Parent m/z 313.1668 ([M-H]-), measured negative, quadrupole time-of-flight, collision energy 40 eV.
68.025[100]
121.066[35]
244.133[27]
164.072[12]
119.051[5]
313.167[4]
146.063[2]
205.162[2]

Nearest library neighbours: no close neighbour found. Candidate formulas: C17H22N4O2 (-0.6 ppm), C17H30OS2 (+0.9 ppm), C10H19FN10O (+4.3 ppm), C17H27FO2S (+7.9 ppm); 28 CHNOPSFCl formulas within 10 ppm. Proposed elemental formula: C17H22N4O2. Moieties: amide, phenol, benzene ring, piperidine. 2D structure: CCc1ccc(C(=O)N2CCC(Cn3cncn3)CC2)c(O)c1.
